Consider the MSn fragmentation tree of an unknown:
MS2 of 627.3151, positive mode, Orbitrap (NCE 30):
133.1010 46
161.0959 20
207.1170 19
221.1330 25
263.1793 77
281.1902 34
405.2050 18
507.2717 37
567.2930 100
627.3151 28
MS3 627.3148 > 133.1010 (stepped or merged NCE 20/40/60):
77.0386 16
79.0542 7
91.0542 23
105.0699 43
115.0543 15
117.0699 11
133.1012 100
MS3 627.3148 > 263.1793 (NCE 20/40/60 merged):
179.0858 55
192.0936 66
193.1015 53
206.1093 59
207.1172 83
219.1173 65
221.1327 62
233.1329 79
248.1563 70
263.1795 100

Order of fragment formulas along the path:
C33H48NaO10+ -(C23H35NaO10)-> C10H13+
Adduct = [M+Na]+
Formula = C33H48O10
Smiles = CC(=O)OC1C2C(OC(=O)C(C)CC)CC(C)=C(C(OC(C)=O)C(OC(C)=O)C3(C)CCC(OC(C)=O)C(=C)C13)C2(C)C
Reported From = Taxus wallichiana
